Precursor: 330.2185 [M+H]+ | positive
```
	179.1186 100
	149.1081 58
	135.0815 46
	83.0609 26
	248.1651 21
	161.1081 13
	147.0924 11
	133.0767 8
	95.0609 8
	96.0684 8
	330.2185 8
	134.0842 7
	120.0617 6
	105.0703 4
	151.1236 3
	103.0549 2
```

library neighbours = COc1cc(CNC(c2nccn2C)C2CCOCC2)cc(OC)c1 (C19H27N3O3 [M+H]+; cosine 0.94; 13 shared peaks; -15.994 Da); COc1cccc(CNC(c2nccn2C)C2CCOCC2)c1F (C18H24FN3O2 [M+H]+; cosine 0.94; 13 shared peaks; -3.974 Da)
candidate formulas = C14H30F3N3S (-0.1 ppm), C11H29ClFN7O (+1.9 ppm), C19H27N3O2 (+2.7 ppm), C9H28FN9OS (-2.8 ppm), C12H24FN9O (+7.4 ppm); 19 CHNOPSFCl formulas within 10 ppm
formula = C19H27N3O2
fragments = 179.1186 C10H15N2O+; 149.1081 C9H13N2+; 135.0815 C9H11O+
rdbe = 8
smiles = COc1cc(CNC(c2nccn2C)C2CCOCC2)ccc1C
instrument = Bruker timsTOF Pro 2
collision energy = 20/40/60 eV combined
ccs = 178.7
